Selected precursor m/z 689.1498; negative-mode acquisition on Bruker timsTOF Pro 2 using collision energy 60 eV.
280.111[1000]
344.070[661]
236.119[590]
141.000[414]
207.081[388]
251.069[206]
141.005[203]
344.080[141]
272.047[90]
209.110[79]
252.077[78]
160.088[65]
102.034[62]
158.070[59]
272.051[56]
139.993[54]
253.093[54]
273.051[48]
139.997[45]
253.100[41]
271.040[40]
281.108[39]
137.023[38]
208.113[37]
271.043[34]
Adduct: [2M-H]-
Formula: C16H15N3O4S
Groups: carboxylic acid, aniline nitrogen, sulfonamide, benzene ring, pyrazole
Smiles: CCn1cc2ccc(NS(=O)(=O)c3ccc(C(=O)O)cc3)cc2n1
